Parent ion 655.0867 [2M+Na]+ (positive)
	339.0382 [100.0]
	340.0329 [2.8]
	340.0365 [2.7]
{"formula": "C13H11F3N2O2S", "instrument": "Bruker timsTOF Pro 2", "collision_energy": "20/40 eV combined", "ccs": "230.2"}
